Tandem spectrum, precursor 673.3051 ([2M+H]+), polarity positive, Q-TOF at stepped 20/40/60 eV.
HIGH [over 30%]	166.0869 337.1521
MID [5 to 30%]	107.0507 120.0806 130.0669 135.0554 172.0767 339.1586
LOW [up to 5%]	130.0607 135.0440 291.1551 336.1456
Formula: C20H20N2O3
Smiles: CN(C(=O)CCc1ccc2[nH]ccc2c1)C(C(=O)O)c1ccccc1
